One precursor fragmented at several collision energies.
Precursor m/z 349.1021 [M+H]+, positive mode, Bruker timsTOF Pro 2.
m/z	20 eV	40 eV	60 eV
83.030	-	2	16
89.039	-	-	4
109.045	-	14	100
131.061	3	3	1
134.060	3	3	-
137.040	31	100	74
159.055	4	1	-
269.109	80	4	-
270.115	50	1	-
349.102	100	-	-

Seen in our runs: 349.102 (C17H18FN2O3S+) tops the low-energy scan, 109.045 (C7H6F+) tops the high-energy scan.
Peak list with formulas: 269.109 C16H14FN2O+, 137.040 C8H6FO+, 109.045 C7H6F+
Which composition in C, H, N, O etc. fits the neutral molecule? C17H17FN2O3S
Candidate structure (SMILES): Cc1cc(C(=O)Nc2cccc3c2CCN3S(C)(=O)=O)ccc1F
